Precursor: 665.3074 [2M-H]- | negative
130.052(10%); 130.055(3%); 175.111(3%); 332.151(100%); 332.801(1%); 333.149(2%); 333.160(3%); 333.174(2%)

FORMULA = C18H23NO5
FRAGMENTS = 332.151 C18H22NO5-, 175.111 C12H15O-, 130.052 C5H8NO3-
RDBE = 8
SMILES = c1ccc(C(OC2CCCC2)C(=O)N2CCOC(C(=O)O)C2)cc1
INSTRUMENT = Bruker timsTOF Pro 2
COLLISION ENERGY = stepped 20/40/60 eV
CCS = 254.3
